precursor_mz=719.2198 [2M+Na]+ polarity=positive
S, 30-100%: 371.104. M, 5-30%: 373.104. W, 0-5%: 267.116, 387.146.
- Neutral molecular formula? C17H20N2O4S
- Molecular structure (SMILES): Cc1ccoc1C(=O)N1CCCc2ccc(S(=O)(=O)N(C)C)cc21
- Proposed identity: N,N-dimethyl-1-(3-methylfuran-2-carbonyl)-1,2,3,4-tetrahydroquinoline-7-sulfonamide
- Instrument: Bruker timsTOF Pro 2
- CE: stepped 20/40/60 eV
- CCS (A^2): 254.8
